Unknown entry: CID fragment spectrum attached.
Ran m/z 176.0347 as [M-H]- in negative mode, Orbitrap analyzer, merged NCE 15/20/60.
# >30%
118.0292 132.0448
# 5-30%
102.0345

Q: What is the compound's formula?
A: C9H7NO3
Q: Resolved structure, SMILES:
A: O=C(O)Cc1noc2ccccc12
